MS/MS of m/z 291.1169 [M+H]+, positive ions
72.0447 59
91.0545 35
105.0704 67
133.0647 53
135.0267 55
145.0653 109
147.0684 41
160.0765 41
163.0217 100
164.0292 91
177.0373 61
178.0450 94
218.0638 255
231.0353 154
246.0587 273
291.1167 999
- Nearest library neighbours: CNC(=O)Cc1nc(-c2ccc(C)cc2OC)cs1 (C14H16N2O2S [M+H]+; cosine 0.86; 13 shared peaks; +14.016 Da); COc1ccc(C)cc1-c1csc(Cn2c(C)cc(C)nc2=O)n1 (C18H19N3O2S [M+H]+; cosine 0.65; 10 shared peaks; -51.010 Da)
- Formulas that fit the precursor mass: C15H18N2O2S (+2.5 ppm), C11H18N2O7 (-6.1 ppm), C10H18F4N2OS (+7.0 ppm), C17H19ClO2 (+7.8 ppm), C16H19O3P (+8.4 ppm); 37 CHNOPSFCl formulas within 10 ppm
- Assigned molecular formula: C15H18N2O2S
- Assigned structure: COc1ccc(C)cc1-c1csc(CC(=O)N(C)C)n1
- Which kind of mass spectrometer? Bruker timsTOF Pro 2
- CE: 20/40/60 eV combined
- CCS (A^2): 165.9
